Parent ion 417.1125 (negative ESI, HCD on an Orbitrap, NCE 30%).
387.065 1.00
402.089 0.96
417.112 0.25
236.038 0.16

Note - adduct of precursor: [M-H]-. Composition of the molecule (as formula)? C20H22N2O6S. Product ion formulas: 402.089 C19H18N2O6S-, 387.065 C18H15N2O6S-, 236.038 C11H10NO3S-. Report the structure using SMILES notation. COc1cc(NS(=O)(=O)c2ccc(-c3c(C)noc3C)cc2)cc(OC)c1OC. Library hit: 4-(3,5-DIMETHYL-1,2-OXAZOL-4-YL)-N-(3,4,5-TRIMETHOXYPHENYL)BENZENE-1-SULFONAMIDE.
